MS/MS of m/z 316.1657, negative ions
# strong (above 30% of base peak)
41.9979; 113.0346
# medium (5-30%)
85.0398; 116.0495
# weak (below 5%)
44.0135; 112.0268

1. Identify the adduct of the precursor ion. [M-H]-
2. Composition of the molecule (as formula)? C17H23N3O3
3. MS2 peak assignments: 113.0346 C4H5N2O2-; 85.0398 C3H5N2O-; 41.9979 CNO-
4. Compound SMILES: c1(CC(NC(=O)OC(C)(C)C)C(=O)NC)c[nH]c2ccccc12
5. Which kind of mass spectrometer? Orbitrap ID-X
6. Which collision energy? NCE 60%
